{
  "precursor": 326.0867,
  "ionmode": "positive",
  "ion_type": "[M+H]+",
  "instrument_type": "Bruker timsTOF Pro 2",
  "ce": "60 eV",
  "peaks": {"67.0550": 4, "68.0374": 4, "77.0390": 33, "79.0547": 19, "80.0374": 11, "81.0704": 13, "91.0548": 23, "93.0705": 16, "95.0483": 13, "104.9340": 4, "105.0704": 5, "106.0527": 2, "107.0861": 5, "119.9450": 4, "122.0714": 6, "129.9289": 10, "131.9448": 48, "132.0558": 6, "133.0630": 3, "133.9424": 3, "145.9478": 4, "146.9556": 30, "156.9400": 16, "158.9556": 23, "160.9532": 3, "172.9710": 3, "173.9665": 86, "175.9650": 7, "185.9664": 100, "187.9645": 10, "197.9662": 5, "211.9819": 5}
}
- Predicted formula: C14H20BrN3O
- Structure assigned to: 2-[1-(5-bromopyrimidin-4-yl)pyrrolidin-2-yl]cyclohexan-1-ol
- What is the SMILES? OC1CCCCC1C1CCCN1c1ncncc1Br
